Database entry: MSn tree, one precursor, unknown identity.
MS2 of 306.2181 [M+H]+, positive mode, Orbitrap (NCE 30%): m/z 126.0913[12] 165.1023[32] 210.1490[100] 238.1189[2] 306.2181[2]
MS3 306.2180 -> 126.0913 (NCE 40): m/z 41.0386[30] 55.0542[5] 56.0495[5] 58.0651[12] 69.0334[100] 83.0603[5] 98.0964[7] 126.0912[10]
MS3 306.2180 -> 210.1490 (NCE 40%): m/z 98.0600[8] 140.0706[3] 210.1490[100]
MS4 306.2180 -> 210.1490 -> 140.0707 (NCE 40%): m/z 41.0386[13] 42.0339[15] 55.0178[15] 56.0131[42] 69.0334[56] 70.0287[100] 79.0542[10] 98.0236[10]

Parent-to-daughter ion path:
C17H28N3O2+ -(C10H16N2O)-> C7H12NO+
C17H28N3O2+ -(C5H8N2)-> C12H20NO2+ -(C5H10)-> C7H10NO2+
Q: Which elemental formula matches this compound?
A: C17H27N3O2
Q: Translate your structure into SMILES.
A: Cc1cc(C)n(CCCC(=O)N2CCC3(CCCO3)CC2)n1
